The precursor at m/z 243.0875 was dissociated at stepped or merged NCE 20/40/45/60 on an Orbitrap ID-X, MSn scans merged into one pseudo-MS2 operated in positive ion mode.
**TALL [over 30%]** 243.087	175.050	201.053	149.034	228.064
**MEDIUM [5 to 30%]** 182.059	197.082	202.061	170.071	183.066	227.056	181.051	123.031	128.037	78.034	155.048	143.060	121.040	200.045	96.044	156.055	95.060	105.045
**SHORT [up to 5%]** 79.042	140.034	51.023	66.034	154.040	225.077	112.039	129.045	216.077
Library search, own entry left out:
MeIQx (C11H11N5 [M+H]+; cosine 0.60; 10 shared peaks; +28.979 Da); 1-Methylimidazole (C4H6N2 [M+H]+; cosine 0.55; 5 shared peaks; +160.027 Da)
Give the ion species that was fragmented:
[M+H]+
Molecular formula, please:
C12H10N4O2
Output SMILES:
Cn1cc(-c2cn3ccc(C(=O)O)cc3n2)cn1
So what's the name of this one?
2-(1-methyl-1H-pyrazol-4-yl)imidazo[1,2-a]pyridine-7-carboxylic acid
